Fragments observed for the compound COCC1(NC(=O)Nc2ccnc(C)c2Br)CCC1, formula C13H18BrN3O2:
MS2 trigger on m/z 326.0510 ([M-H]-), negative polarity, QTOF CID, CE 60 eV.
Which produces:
78.919:84[Br-] 104.038:14[C6H4N2-] 105.046:100[C6H5N2-] 184.972:11[C6H6BrN2-]
